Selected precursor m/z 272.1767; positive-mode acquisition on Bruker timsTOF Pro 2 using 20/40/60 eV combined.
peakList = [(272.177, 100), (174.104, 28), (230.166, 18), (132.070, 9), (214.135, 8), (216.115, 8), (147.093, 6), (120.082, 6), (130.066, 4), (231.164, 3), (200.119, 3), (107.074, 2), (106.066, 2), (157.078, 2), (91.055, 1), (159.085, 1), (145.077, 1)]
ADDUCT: [M+H]+
NEUTRAL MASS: 271.1685
FORMULA: C16H21N3O
PRECURSOR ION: C16H22N3O+
NEUTRAL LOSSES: C2H2O (ketene) to 230.166, C4H8 (butene) to 216.115
SMILES: CC(=O)Nc1cc(C(C)(C)C)nn1-c1cccc(C)c1
NAME: N-[3-tert-butyl-1-(3-methylphenyl)-1H-pyrazol-5-yl]acetamide
